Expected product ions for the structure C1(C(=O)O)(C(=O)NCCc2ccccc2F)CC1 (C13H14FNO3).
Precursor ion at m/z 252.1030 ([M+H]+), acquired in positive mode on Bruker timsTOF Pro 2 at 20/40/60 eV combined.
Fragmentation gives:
234.093 ... 100 <C13H13FNO2+>
123.061 ... 51 <C8H8F+>
103.055 ... 41
113.024 ... 18 <C5H5O3+>
166.067 ... 16 <C9H9FNO+>
77.039 ... 14
97.029 ... 12 <C5H5O2+>
95.013 ... 8 <C5H3O2+>
216.082 ... 8 <C13H11FNO+>
252.104 ... 8 <C13H15FNO3+>
